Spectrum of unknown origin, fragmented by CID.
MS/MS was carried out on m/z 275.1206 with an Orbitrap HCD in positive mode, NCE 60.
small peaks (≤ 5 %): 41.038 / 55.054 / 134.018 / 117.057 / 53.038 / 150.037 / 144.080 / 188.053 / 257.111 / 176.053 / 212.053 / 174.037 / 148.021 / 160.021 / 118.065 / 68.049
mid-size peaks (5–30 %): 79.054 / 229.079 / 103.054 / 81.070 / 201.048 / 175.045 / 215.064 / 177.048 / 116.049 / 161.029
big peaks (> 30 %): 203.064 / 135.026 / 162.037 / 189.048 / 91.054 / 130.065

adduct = [M+H]+
neutral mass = 274.1140
fragments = 203.064 C11H11N2S+; 189.048 C10H9N2S+; 162.037 C9H8NS+
formula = C15H18N2OS
rdbe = 8
smiles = c1cccc(-c2cnc(N3CCCC(O)CC3)s2)c1
